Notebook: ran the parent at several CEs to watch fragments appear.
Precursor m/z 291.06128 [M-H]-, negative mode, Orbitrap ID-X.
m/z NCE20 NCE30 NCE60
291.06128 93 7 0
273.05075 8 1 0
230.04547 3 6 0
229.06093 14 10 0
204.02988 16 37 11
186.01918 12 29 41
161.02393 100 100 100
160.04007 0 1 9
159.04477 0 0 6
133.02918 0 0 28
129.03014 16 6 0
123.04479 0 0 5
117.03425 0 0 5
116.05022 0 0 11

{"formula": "C13H12N2O6", "smiles": "NC(CNC(=O)c1cc2ccc(O)cc2oc1=O)C(=O)O", "name": "HADA"}
